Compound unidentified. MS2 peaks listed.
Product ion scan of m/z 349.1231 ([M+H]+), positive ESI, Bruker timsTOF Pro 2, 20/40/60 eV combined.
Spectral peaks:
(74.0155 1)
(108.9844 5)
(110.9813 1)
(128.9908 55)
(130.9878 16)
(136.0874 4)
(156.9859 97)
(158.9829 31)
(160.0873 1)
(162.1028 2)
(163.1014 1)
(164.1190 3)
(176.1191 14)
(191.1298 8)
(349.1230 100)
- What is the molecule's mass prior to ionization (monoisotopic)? 348.1153
- Composition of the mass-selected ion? C17H19ClFN4O+
- Annotate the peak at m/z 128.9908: C6H3ClF+
- Loss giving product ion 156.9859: C10H16N4
- Formula: C17H18ClFN4O
- Exam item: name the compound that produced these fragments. 1-(3-chloro-5-fluorobenzoyl)-3-(5-cyclopropyl-1H-1,2,4-triazol-3-yl)piperidine
- Structure, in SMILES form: O=C(c1cc(F)cc(Cl)c1)N1CCCC(c2n[nH]c(C3CC3)n2)C1
